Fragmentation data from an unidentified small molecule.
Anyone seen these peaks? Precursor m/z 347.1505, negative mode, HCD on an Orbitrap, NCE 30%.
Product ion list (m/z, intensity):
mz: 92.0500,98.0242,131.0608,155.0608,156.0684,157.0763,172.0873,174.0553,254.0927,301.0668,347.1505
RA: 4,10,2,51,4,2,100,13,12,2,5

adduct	[M-H]-
formula	C20H20N4O2
smiles	Cc1[nH]c2ccccc2c1C=NNC(=O)CCC(=O)Nc1ccccc1
name	4-{2-[(2-methyl-1H-indol-3-yl)methylene]hydrazino}-4-oxo-N-phenylbutanamide
